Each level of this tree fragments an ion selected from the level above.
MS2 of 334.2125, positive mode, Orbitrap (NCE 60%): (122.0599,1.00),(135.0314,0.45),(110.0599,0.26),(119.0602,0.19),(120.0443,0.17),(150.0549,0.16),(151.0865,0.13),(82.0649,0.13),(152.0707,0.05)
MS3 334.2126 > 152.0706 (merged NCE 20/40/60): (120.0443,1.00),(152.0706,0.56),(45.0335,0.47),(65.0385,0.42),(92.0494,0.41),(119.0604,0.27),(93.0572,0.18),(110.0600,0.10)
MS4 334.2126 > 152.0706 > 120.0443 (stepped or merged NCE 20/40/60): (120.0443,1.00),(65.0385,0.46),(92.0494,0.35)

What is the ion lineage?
C18H28N3O3+ -(C10H18N2O)-> C8H10NO2+ -(CH4O)-> C7H6NO+
{"adduct": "[M+H]+", "formula": "C18H27N3O3", "smiles": "COC(=O)C(c1cccnc1)N1CCC(CO)(NCC2CC2)CC1"}
